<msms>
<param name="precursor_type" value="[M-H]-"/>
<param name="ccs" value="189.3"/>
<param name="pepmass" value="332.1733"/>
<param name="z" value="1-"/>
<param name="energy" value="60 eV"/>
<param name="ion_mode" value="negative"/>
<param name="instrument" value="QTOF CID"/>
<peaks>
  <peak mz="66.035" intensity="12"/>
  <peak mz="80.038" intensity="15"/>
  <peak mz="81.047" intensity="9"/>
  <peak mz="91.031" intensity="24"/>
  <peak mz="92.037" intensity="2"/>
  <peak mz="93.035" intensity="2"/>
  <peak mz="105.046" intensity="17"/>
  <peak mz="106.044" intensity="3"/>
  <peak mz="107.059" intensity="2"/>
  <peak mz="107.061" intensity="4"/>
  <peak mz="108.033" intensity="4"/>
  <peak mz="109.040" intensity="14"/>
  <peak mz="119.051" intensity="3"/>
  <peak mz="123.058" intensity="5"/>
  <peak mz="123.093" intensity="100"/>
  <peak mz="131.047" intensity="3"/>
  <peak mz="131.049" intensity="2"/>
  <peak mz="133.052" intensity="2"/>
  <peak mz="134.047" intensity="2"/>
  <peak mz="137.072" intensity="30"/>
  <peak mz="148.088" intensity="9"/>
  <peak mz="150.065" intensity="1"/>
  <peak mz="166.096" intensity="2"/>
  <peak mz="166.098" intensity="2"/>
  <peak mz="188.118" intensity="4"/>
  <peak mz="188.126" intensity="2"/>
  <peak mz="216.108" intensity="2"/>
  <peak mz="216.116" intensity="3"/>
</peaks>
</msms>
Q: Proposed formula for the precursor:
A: C16H22N5O3-
Q: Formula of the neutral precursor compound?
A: C16H23N5O3
Q: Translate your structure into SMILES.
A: COC1CC(c2nc(C)no2)N(C(=O)c2cc(CC(C)C)n[nH]2)C1
Q: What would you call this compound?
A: 5-[(2R,4S)-4-methoxy-1-[3-(2-methylpropyl)-1H-pyrazole-5-carbonyl]pyrrolidin-2-yl]-3-methyl-1,2,4-oxadiazole
